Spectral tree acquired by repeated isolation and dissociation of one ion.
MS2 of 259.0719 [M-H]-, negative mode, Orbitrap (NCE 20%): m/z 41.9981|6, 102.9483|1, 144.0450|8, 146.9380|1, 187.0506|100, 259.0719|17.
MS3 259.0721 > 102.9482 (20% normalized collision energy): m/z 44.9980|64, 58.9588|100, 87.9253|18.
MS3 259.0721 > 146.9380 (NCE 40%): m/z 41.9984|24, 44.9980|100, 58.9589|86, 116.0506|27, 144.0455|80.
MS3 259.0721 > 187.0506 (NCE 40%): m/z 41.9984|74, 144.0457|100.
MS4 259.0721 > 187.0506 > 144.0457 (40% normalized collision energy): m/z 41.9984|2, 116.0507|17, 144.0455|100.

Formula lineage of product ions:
C13H11N2O4- -(C3H4O2)-> C10H7N2O2- -(CHNO)-> C9H6NO-
Formula: C13H12N2O4
Smiles: c1c(C(=O)NCCC(=O)O)[nH]c(=O)c2ccccc12
